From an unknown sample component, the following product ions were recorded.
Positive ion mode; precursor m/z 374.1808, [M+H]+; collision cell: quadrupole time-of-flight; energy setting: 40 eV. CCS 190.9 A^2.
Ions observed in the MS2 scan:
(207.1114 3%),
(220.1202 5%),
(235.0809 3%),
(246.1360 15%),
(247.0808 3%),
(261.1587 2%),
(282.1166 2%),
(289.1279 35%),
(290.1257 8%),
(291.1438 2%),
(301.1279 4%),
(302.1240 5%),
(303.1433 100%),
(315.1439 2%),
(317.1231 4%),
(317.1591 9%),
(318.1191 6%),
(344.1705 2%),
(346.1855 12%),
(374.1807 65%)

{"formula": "C16H22F3N5O2", "smiles": "CN1CCN(c2cc(N3CC(C(F)(F)F)OC(C)(C)C3)ncn2)CC1=O"}
